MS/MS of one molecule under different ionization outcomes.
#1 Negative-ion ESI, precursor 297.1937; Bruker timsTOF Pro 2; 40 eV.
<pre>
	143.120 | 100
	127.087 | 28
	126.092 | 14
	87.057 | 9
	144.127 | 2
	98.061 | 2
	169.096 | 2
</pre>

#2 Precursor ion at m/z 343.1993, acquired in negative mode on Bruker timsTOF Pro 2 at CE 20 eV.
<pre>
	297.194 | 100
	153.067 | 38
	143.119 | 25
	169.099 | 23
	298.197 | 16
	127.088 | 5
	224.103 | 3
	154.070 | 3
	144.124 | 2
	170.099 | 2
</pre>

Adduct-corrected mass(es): 298.2010 from 297.1937 as [M-H]-; 298.2011 from 343.1993 as [M+HCOO]-.
FORMULA: C14H26N4O3
FRAGMENTS: from the [M-H]- precursor, 143.120 C7H15N2O-; 127.087 C6H11N2O-; 126.092 C7H12NO-; 87.057 C3H7N2O-
SMILES: CCC(C)NC(=O)C(C)NC(=O)NCCNC(=O)C1CC1
